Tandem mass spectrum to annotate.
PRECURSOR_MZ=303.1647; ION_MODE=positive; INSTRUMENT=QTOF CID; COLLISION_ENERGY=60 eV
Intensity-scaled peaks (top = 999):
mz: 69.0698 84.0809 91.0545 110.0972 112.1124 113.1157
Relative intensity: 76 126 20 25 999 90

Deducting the [M+H]+ adduct from the precursor gives 303.1647 - 1.0073 = 302.1574 Da.
My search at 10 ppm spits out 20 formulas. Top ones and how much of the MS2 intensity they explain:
C16H22N4S +3.0 ppm, 93%
C12H22N4O5 -5.3 ppm, 93%
C18H20F2N2 -6.7 ppm, 93%
C18H23ClN2 +8.1 ppm, 93%
C13H26N4S2 -8.2 ppm, 93%
Product-ion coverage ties C16H22N4S with C12H22N4O5; formula assigned as C16H22N4S (+3.0 ppm, RDBE 8).
Observed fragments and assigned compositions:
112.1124 C7H14N+, loss of C9H9N3S
84.0809 C5H10N+, loss of C11H13N3S; tetrahydropyridinium (piperidine type)
69.0698 C5H9+, loss of C11H14N4S
Proposed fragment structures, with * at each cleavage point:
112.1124 *CCN1CCCCC1
84.0809 *N1CCCCC1
69.0698 *CCCCC*
Note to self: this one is Cc1ccccc1-n1cnnc1SCCN1CCCCC1, C16H22N4S.
